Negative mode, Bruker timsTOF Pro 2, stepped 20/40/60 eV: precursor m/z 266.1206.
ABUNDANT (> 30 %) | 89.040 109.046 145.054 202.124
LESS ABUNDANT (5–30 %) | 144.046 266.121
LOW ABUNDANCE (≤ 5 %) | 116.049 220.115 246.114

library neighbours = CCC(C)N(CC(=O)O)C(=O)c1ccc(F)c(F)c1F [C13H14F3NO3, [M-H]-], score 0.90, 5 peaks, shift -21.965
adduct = [M-H]-
neutral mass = 267.1271
candidate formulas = C9H22ClN5S (-2.1 ppm), C14H18FNO3 (+3.0 ppm), C7H21N7S2 (-7.9 ppm), C9H21N3O4S (+9.7 ppm); 16 CHNOPSFCl formulas within 10 ppm
formula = C14H18FNO3
fragments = 246.114 C14H16NO3-, 220.115 C13H15FNO-, 202.124 C13H16NO-, 145.054 C9H7NO-, 144.046 C9H6NO-, 109.046 C7H6F-, 89.040 C7H5-
smiles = CCC(C)N(CC(=O)O)C(=O)c1ccc(C)cc1F
